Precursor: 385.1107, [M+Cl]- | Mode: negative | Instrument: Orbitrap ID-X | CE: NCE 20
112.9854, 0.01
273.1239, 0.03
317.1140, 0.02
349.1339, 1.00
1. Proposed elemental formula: C16H22N4O3S
2. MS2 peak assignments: 349.1339 C16H21N4O3S-
3. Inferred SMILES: Cc1nc(C(=O)N2CCC(NC(=O)C3CCCSC3)C2)cc(=O)[nH]1
